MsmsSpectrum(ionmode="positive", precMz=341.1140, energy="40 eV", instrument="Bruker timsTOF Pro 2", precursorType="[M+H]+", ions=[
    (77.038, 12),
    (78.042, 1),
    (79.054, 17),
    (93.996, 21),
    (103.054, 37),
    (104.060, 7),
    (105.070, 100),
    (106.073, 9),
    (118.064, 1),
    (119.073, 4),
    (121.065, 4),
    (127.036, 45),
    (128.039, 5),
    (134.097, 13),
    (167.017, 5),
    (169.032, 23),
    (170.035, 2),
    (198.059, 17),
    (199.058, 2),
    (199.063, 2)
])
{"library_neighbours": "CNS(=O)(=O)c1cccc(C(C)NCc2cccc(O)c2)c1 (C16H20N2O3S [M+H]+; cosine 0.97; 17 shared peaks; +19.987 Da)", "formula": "C16H18F2N2O2S", "precursor_ion": "C16H19F2N2O2S+", "diagnostic_ions": "77.038 = phenyl", "smiles": "CNS(=O)(=O)c1cccc(C(C)NCc2ccc(F)c(F)c2)c1", "name": "3-(1-{[(3,4-difluorophenyl)methyl]amino}ethyl)-N-methylbenzene-1-sulfonamide"}
